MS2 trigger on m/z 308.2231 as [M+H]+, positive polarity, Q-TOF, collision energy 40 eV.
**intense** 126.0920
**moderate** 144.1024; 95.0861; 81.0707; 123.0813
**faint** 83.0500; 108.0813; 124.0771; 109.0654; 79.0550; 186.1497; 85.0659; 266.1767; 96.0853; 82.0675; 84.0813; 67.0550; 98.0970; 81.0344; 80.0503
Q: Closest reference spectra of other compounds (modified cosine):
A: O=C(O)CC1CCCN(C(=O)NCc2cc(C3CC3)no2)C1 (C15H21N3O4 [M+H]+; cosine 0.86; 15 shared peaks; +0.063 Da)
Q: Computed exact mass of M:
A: 307.2147
Q: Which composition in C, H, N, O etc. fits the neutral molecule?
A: C18H29NO3
Q: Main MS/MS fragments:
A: 144.1024 C7H14NO2+, 126.0920 C7H12NO+, 95.0861 C7H11+
Q: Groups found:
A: ester, amide, piperidine
Q: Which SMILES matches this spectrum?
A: CC(C)OC(=O)CC1CCCN(C(=O)CC2=CCCCC2)C1
Q: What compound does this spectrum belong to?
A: propan-2-yl 2-{1-[2-(cyclohex-1-en-1-yl)acetyl]piperidin-3-yl}acetate
